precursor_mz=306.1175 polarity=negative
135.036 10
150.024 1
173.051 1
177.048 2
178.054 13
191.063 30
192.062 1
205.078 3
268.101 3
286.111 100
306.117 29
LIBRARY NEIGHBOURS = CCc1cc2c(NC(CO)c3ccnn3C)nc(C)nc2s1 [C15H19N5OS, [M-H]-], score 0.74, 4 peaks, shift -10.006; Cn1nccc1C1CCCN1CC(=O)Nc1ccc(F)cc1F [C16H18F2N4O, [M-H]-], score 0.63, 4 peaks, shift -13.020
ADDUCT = [M-H]-
FORMULA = C14H15F2N5O
FRAGMENTS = 286.111 C14H13FN5O-, 191.063 C10H8FN2O-, 135.036 C7H4FN2-
SMILES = O=C1CCN(Cc2ncnn2CCF)c2ccc(F)cc2N1
INSTRUMENT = Bruker timsTOF Pro 2
COLLISION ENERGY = 20 eV
CCS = 162.9
